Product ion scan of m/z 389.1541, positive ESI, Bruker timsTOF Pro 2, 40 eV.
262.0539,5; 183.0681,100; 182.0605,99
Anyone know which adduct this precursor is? [M+H]+. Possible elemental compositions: C20H21F5O2 (+1.7 ppm), C10H25FN8O3S2 (-1.8 ppm), C17H23ClF2N4O2 (-2.4 ppm), C20H24N2O4S (+3.0 ppm), C16H28Cl2F2N2O2 (-7.1 ppm); 126 CHNOPSFCl formulas within 10 ppm. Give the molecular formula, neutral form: C20H24N2O4S. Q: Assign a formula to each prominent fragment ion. 262.0539 C13H12NO3S+, 182.0605 C12H8NO+. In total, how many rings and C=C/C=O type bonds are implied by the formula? 10. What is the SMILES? CS(=O)(=O)c1cccc(Oc2ncccc2CNC2COC3(CCC3)C2)c1.
